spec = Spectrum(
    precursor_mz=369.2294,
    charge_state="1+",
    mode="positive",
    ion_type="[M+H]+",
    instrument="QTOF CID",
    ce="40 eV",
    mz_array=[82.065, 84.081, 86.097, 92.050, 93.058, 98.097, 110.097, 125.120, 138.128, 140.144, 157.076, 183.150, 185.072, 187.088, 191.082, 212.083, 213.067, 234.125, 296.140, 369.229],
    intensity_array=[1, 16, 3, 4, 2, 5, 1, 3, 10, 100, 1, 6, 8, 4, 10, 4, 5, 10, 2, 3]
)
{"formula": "C21H28N4O2", "groups": "amide; tertiary amine; pyridine; piperidine", "smiles": "c1(COc2cccnc2C(=O)NC2CCN(CC(C)C)CC2)ccncc1"}
